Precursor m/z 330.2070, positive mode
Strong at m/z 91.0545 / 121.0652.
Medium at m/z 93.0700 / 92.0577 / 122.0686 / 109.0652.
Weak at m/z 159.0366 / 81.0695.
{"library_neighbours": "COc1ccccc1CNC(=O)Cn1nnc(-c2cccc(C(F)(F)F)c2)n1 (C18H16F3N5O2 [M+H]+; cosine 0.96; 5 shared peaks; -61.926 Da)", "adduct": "[M+H]+", "neutral_mass": "329.1991", "candidate_formulas": "C17H28FNO4 (-1.6 ppm), C20H27NO3 (+1.9 ppm), C18H29F2NS (+2.6 ppm), C10H25F2N7O3 (+3.1 ppm), C17H31NO3S (-8.3 ppm); 18 CHNOPSFCl formulas within 10 ppm", "formula": "C20H27NO3", "fragments": "121.0652 C8H9O+, 109.0652 C7H9O+, 93.0700 C7H9+, 91.0545 C7H7+, 81.0695 C6H9+", "smiles": "COc1ccccc1CN(CC1CCCO1)C(=O)C1C2CCCC21", "instrument": "Bruker timsTOF Pro 2", "collision_energy": "40 eV", "ccs": "177.9"}
